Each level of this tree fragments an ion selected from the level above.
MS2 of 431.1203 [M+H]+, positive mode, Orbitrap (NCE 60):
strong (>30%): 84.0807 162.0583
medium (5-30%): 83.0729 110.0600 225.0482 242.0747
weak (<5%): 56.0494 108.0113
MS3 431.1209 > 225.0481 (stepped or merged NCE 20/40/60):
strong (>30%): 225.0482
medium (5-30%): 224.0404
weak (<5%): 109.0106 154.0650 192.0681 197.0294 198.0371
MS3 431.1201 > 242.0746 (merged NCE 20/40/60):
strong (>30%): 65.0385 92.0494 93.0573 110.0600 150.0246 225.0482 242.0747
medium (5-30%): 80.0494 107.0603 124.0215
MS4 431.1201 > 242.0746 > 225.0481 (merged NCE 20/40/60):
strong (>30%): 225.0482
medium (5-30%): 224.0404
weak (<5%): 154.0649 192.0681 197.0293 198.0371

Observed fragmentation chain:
C20H23N4O3S2+ -(C7H14N2O3S)-> C13H9N2S+
C20H23N4O3S2+ -(C7H11NO3S)-> C13H12N3S+ -(H3N)-> C13H9N2S+
Elemental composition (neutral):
C20H22N4O3S2
Canonical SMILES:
CS(=O)(=O)N1CCCCC1C(=O)N(Cc1ccccn1)c1nc2ccccc2s1
